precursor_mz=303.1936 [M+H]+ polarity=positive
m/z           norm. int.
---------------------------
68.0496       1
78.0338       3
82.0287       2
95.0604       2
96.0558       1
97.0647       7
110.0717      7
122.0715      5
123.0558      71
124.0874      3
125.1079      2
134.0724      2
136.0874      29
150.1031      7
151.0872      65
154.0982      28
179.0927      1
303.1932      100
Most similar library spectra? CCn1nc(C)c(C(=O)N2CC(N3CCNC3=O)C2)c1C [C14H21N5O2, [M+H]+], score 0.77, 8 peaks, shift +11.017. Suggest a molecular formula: C15H22N6O. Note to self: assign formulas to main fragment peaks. 151.0872 C8H11N2O+; 136.0874 C7H10N3+; 123.0558 C6H7N2O+. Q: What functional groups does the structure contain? amide; pyrazole. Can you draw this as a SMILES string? CCn1nc(C)c(C(=O)NC2CCc3nc(C)nn3C2)c1C. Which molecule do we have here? 1-ethyl-3,5-dimethyl-N-{2-methyl-5H,6H,7H,8H-[1,2,4]triazolo[1,5-a]pyridin-6-yl}-1H-pyrazole-4-carboxamide. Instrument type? Bruker timsTOF Pro 2. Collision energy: 20/40/60 eV combined. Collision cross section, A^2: 175.9.
